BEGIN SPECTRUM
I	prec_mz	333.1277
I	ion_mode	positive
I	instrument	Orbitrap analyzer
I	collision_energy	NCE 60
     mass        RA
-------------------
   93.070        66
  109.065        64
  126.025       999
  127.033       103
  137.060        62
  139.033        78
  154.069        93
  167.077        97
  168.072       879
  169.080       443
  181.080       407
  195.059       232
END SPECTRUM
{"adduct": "[M+H]+", "neutral_mass": "332.1195", "precursor_ion": "C17H21N2O3S+", "formula": "C17H20N2O3S", "groups": "amide; methoxy; benzene ring; thiazole", "smiles": "COc1ccc(OCC(=O)Nc2nc3c(s2)CC(C)CC3)cc1"}
